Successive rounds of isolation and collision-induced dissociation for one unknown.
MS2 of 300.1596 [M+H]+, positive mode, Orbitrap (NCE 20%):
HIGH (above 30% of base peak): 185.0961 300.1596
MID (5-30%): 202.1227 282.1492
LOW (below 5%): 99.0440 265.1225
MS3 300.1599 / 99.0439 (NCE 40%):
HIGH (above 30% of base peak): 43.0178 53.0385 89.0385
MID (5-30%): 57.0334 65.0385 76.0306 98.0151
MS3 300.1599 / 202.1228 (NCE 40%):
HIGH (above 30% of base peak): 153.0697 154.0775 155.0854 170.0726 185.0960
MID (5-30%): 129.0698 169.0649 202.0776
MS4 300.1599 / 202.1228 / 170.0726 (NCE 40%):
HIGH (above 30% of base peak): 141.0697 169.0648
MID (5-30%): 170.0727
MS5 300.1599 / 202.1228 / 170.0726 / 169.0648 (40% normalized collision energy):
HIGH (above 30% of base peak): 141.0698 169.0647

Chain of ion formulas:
C18H22NO3+, minus C13H15NO gives C5H7O2+
C18H22NO3+, minus C5H6O2 gives C13H16NO+, minus CH6N gives C12H10O+, minus H gives C12H9O+
Formula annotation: C18H21NO3
Can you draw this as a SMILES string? COc1ccc2ccccc2c1CCNC(=O)C1CC(O)C1
